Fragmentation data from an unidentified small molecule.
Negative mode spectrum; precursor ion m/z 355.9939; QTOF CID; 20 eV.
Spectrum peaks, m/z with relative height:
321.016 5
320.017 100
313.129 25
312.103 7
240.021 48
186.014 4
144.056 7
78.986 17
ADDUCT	[M+Cl]-
FORMULA	C12H13ClFNO4S
GROUPS	amide, sulfone, alcohol, benzene ring, aryl fluoride, aryl chloride
SMILES	O=C(Cc1ccc(Cl)c(F)c1)NC1CS(=O)(=O)CC1O
